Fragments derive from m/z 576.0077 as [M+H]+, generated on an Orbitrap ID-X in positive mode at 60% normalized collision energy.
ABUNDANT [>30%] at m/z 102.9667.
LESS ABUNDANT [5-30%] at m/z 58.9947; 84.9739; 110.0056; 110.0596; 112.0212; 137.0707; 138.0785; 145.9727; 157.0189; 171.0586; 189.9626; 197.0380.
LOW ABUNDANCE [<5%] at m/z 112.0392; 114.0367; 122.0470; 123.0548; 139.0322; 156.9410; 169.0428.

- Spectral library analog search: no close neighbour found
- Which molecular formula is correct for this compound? C17H17N7O8S4
- Can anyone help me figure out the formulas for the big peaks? 189.9626 C5H4NO3S2+, 145.9727 C4H4NOS2+, 102.9667 C3H3S2+
- What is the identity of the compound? cefotetan
- SMILES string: O(C)C1(NC(=O)C2SC(=C(C(N)=O)C(=O)O)S2)C(=O)N2C(C(=O)O)=C(CSc3nnnn3C)CSC21
